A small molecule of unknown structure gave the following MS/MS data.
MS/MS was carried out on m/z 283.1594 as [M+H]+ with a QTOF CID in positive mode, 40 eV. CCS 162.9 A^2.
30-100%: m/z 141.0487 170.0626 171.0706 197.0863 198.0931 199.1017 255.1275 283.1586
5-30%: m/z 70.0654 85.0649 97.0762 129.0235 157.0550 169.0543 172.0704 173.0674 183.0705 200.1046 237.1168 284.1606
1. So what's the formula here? C13H22N4OS
2. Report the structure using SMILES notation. CCSc1nnc(N2CCCC2)n1CC1CCCO1
3. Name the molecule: 3-(ethylsulfanyl)-4-[(oxolan-2-yl)methyl]-5-(pyrrolidin-1-yl)-4H-1,2,4-triazole
